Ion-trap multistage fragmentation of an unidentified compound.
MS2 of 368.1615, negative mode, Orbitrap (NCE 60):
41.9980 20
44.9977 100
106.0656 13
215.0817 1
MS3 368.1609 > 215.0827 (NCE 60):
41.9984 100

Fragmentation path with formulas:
C20H22N3O4- -(C8H11NO2)-> C12H11N2O2-
What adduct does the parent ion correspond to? [M+HCOO]-. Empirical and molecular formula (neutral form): C19H21N3O2. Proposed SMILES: Cc1ccccc1NC(=O)NCC(O)c1ccc2c(ccn2C)c1.
